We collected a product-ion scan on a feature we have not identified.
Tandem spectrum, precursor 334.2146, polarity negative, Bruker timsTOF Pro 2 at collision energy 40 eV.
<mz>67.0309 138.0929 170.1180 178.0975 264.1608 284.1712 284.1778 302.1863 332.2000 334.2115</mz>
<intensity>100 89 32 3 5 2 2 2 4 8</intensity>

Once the [M-H]- adduct is accounted for, M = 334.2146 + 1.0073 = 335.2219 Da.
10 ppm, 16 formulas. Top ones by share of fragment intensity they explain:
C15H30FN3O4 -0.5 ppm, 98%
C11H29N9OS +0.9 ppm, 97%
C16H34NO4P -2.0 ppm, 97%
C18H29N3O3 +2.9 ppm, 98%
Parsimony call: C18H29N3O3 (+2.9 ppm, RDBE 6) beats C15H30FN3O4, which covers the fragments equally but needs more heteroatom kinds.
Top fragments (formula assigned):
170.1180 C9H16NO2-, loss of C9H12N2O
138.0929 C8H12NO-, loss of C10H16N2O2
67.0309 C3H3N2-, loss of C15H25NO3
Suggested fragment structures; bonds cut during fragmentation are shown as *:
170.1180 *NC(=O)C1(OC)CCCCCC1
138.0929 *NC(=O)C1(*)CCCCCC1
67.0309 *n1ccnc1
Identified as COC1(C(=O)NC2CC(Cn3ccnc3)CC2O)CCCCCC1 (molecular formula C18H29N3O3).
